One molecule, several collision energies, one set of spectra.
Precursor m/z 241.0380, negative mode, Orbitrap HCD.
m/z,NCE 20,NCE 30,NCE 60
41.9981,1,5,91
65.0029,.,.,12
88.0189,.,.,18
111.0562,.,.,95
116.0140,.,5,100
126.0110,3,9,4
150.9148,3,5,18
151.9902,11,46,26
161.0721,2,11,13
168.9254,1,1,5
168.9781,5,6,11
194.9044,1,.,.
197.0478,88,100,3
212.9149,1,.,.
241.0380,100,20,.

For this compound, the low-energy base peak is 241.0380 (C10H10ClN2O3-) and the high-energy base peak is 116.0140 (C7H2NO-).
Which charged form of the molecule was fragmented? [M-H]-. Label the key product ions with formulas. 197.0478 C9H10ClN2O-, 161.0721 C9H9N2O-, 151.9902 C7H3ClNO-, 116.0140 C7H2NO-, 88.0189 C6H2N-, 41.9981 CNO-. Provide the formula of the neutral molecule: C10H11ClN2O3. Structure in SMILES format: c1cc(NC(=O)N(C)C)cc(Cl)c1C(=O)O.
